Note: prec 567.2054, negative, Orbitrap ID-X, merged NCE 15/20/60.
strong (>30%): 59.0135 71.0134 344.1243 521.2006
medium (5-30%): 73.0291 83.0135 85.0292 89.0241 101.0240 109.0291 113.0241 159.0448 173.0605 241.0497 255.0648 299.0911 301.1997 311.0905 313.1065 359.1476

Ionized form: [M+HCOO]-
Elemental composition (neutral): C26H34O11
What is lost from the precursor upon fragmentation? CH2O2 (formic acid from the adduct) to 521.2006
Class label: Lignans, neolignans and related compounds / Lignan glycosides
Molecular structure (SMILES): COc1cc(C2c3cc(O)c(OC)cc3CC(COC3OC(CO)C(O)C(O)C3O)C2CO)ccc1O
